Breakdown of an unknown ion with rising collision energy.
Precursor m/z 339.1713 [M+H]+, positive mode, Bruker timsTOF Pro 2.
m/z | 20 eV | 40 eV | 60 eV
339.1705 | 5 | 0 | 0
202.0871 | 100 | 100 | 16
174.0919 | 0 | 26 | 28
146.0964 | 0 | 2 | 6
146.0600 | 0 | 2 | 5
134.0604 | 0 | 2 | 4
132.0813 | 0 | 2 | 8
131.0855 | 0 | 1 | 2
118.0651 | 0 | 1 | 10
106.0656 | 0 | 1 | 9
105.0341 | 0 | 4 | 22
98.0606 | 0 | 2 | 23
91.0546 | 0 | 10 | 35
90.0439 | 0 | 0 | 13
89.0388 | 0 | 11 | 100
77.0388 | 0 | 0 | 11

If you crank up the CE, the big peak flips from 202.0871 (C12H12NO2+) to 89.0388 (C7H5+).
{"formula": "C20H22N2O3", "smiles": "COc1ccc(C)cc1NC(=O)c1ccc(CN2CCCC2=O)cc1"}
